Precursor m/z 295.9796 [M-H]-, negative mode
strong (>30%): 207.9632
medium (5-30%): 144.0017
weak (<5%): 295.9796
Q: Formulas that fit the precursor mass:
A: C11H6ClFN3O2P (-0.5 ppm), C12H6Cl2FN3O (-1.1 ppm), C9H9ClFNO5S (-1.8 ppm), C6H7ClF3NO7 (+1.9 ppm), C10H4FN3O5S (+4.4 ppm); 30 CHNOPSFCl formulas within 5 ppm
Q: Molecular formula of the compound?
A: C9H9ClFNO5S
Q: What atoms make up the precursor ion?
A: C9H8ClFNO5S-
Q: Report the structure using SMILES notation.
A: O=C(O)C(O)CNS(=O)(=O)c1cc(F)ccc1Cl
Q: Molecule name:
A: (2S)-3-(2-chloro-5-fluorobenzenesulfonamido)-2-hydroxypropanoic acid
Q: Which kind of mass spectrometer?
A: Orbitrap ID-X
Q: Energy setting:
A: NCE 30%
